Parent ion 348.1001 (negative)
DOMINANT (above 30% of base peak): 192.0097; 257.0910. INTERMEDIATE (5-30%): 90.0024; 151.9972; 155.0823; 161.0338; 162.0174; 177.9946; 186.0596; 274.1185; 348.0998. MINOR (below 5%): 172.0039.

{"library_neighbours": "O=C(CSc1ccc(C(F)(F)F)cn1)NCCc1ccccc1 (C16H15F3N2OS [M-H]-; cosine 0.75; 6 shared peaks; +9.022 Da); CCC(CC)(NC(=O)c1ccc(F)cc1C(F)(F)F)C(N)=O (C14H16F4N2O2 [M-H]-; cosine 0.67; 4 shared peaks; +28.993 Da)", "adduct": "[M-H]-", "neutral_mass": "349.1072", "formula": "C14H18F3N3O2S", "fragments": "192.0097 C7H5F3NS-; 155.0823 C7H11N2O2-; 90.0024 C2H4NOS-", "name": "3,3-dimethyl-2-(2-{[5-(trifluoromethyl)pyridin-2-yl]sulfanyl}acetamido)butanamide", "smiles": "O=C(CSc1ccc(C(F)(F)F)cn1)NC(C(N)=O)C(C)(C)C", "instrument": "Bruker timsTOF Pro 2", "collision_energy": "20 eV", "ccs": "176.2"}
